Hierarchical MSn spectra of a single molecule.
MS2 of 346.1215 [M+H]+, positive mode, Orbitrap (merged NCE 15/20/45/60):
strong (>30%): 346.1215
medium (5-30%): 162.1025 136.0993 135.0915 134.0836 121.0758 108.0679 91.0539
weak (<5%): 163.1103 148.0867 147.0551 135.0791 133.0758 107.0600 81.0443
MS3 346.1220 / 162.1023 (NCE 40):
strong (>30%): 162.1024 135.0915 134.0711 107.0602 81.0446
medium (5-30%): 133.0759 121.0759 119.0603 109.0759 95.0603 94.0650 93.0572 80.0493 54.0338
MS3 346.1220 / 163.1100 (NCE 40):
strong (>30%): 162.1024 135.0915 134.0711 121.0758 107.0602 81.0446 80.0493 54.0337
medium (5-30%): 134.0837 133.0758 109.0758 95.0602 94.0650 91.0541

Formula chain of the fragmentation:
C17H20N3O3S+, minus C8H8O3S gives C9H12N3+
C17H20N3O3S+, minus C8H7O3S gives C9H13N3+
What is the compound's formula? C17H19N3O3S
Please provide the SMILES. CC(=O)c1ccc(S(=O)(=O)N2CCn3nc(C4CC4)cc3C2)cc1
